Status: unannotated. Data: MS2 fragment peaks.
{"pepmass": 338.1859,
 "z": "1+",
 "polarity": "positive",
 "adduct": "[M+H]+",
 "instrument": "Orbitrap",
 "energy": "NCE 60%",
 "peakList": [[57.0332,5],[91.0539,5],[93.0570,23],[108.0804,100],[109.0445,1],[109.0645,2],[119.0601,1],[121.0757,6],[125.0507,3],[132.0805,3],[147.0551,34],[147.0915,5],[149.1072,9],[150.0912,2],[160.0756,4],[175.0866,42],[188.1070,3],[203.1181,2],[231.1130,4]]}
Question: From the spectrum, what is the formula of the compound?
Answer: C20H23N3O2
Question: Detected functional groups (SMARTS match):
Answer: amide, urea, benzene ring
Question: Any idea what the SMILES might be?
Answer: CCC(=O)N1CCCc2ccc(NC(=O)Nc3cccc(C)c3)cc21
